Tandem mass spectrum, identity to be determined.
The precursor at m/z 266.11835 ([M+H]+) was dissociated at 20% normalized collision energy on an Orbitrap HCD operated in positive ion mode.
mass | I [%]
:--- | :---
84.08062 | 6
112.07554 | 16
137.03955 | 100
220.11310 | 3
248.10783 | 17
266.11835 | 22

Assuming [M+H]+, what neutral mass results? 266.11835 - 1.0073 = 265.1111 Da.
How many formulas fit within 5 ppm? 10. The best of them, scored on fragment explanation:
C14H16FNO3 -1.3 ppm, 100%
C9H17ClFN5O +1.9 ppm, 15%
C17H15NO2 +3.0 ppm, 15%
C7H13F2N7O2 +4.5 ppm, 86%
Evidence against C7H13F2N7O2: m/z 220.11310 is matched only by C13H15FNO+ from C14H16FNO3.
C14H16FNO3 is favoured by the fragmentation data (-1.3 ppm; RDBE 7).
Main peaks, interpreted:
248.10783 C14H15FNO2+, loss of water (H2O)
137.03955 C8H6FO+, loss of C6H11NO2
112.07554 C6H10NO+, loss of C8H7FO2
84.08062 C5H10N+, loss of C9H7FO3; tetrahydropyridinium (piperidine type)
Assign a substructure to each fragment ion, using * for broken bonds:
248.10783 *C(=O)C1CCCN(C(=O)c2ccc(F)c(C)c2)C1
137.03955 *C(=O)c1ccc(F)c(C)c1
84.08062 *C1CCCN(*)C1
Pretty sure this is c1c(C(=O)N2CCCC(C(=O)O)C2)ccc(F)c1C - formula checks out as C14H16FNO3.
